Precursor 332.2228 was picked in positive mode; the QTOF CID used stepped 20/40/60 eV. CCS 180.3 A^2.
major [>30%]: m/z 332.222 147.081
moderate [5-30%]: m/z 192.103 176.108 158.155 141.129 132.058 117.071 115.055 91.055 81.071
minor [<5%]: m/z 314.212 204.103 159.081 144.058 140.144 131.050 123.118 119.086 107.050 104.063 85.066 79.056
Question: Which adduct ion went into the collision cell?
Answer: [M+H]+
Question: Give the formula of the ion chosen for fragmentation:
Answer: C20H30NO3+
Question: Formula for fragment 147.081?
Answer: C10H11O+
Question: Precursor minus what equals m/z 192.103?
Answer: C9H16O
Question: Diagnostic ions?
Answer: 107.050 = hydroxybenzyl, 91.055 = benzyl/tropylium
Question: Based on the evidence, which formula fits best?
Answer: C20H29NO3
Question: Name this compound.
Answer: 6-methoxy-N-{[2-(propan-2-yl)oxan-3-yl]methyl}-2,3-dihydro-1H-indene-1-carboxamide
Question: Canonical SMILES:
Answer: COc1ccc2c(c1)C(C(=O)NCC1CCCOC1C(C)C)CC2
